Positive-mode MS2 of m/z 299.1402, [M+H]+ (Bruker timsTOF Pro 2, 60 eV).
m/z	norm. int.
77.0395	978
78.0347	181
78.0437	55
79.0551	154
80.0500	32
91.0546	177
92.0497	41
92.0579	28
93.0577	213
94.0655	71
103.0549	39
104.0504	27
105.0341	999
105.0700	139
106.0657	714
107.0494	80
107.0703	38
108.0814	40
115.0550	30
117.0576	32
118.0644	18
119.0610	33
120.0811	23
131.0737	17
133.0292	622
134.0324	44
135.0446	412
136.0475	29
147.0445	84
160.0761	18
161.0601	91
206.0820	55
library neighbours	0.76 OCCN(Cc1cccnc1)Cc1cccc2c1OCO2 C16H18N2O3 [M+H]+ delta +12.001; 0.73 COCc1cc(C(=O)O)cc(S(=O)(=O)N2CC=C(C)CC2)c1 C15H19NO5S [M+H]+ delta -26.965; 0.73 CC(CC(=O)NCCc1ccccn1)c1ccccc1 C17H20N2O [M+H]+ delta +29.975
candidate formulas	C17H18N2O3 (+4.0 ppm), C17H18F4 (-5.2 ppm), C11H19N6O2P (+7.4 ppm); 33 CHNOPSFCl formulas within 10 ppm
formula	C17H18N2O3
fragments	135.0446 C8H7O2+, 133.0292 C8H5O2+, 106.0657 C7H8N+, 105.0341 C7H5O+, 93.0577 C6H7N+, 91.0546 C7H7+, 78.0347 C5H4N+, 77.0395 C6H5+
diagnostic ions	105.0341 = benzoyl, 91.0546 = benzyl/tropylium, 77.0395 = phenyl
name	4-[2-(pyridin-3-yl)ethyl]-2,3,4,5-tetrahydro-1,4-benzoxazepine-9-carboxylic acid
smiles	C1CN(CCc2cccnc2)Cc2cccc(C(=O)O)c2O1
